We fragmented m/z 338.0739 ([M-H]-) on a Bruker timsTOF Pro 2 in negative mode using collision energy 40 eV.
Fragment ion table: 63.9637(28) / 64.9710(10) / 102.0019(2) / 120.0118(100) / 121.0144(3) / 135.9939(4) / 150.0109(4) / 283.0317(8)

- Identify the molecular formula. C15H18ClN3O2S
- Proposed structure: N#Cc1cc(Cl)ccc1CN1CCC(S(=O)(=O)NC2CC2)C1
